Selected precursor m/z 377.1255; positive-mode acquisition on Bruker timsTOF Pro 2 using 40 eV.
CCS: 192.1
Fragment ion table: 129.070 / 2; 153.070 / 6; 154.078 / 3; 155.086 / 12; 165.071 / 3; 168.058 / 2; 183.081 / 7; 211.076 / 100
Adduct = [M+H]+
Formula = C20H16N4O4
Smiles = Cc1cc(Oc2ccccc2)ccc1-c1nc(-c2cn(C)c(=O)[nH]c2=O)no1
